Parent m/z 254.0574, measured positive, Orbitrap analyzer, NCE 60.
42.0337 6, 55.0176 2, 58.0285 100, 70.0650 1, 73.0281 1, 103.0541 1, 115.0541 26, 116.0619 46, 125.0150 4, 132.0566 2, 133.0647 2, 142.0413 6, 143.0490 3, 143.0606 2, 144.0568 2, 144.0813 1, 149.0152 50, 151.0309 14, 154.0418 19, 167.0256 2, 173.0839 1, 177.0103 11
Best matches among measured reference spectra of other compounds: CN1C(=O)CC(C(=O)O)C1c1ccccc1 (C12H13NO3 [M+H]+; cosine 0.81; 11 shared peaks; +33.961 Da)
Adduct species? [M+H]+
MolecularFormula: C12H12ClNO3
How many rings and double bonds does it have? 7
Annotation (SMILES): CN1C(=O)CC(C(=O)O)C1c1cccc(Cl)c1
Which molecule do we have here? 2-(3-chlorophenyl)-1-methyl-5-oxopyrrolidine-3-carboxylic acid
